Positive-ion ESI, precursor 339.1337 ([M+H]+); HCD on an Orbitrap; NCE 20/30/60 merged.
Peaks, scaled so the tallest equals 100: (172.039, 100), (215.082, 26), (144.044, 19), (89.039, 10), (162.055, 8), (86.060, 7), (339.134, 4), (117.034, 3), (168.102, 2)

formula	C19H18N2O4
smiles	Cc1ccc(C2COCCN2C(=O)c2c[nH]c(=O)c3ccccc23)o1
